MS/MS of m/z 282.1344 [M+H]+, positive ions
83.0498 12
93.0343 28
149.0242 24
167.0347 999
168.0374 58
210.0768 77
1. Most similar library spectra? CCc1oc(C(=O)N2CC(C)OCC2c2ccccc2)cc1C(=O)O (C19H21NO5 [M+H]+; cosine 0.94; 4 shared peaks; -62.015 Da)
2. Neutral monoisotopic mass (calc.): 281.1263
3. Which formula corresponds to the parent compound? C14H19NO5
4. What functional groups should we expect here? carboxylic acid, amide, furan
5. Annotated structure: CCc1oc(C(=O)N2CCOCCC2C)cc1C(=O)O
6. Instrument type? Bruker timsTOF Pro 2
7. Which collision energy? 40 eV
8. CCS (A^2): 165.8
